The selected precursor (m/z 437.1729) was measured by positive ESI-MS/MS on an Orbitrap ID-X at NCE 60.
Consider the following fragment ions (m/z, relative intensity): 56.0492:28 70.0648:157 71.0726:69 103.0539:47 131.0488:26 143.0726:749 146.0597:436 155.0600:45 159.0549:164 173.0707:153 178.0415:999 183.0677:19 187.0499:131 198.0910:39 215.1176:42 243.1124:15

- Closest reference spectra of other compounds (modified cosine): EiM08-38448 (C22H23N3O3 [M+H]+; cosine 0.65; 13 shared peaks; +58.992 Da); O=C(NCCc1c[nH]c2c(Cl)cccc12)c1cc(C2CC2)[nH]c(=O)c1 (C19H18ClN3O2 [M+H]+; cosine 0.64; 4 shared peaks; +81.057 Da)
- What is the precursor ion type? [M+H]+
- Exact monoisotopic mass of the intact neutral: 436.1666
- Formulas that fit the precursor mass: C11H30Cl2N10O2S (+1.2 ppm), C24H25ClN4O2 (-2.2 ppm), C16H31F2O9P (-4.0 ppm); 105 CHNOPSFCl formulas within 5 ppm
- Molecular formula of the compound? C24H25ClN4O2
- What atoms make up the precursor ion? C24H26ClN4O2+
- Class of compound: Benzodiazines
- What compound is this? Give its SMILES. CC(C)Cn1nc(CC(=O)NCCc2c[nH]c3ccc(Cl)cc23)c2ccccc2c1=O
